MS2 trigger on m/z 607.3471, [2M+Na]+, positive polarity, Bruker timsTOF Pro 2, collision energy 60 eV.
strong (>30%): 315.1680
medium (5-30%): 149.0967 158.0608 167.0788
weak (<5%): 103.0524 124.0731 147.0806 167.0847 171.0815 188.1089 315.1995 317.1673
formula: C16H24N2O3
smiles: COc1ccccc1C(C)(C)NC(=O)NCC1CCCO1
name: 1-[2-(2-methoxyphenyl)propan-2-yl]-3-[(oxolan-2-yl)methyl]urea
